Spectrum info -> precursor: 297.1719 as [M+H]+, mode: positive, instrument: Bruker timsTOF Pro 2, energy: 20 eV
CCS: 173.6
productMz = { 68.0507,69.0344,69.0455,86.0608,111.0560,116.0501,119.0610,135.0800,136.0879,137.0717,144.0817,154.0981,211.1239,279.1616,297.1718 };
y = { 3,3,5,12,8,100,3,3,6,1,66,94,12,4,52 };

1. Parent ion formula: C17H21N4O+
2. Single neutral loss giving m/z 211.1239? C3H6N2O
3. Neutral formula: C17H20N4O
4. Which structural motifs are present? alcohol; secondary amine; nitrile; benzene ring; pyrazole
5. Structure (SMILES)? CCC(NC1CC(O)C1n1cccn1)c1ccc(C#N)cc1
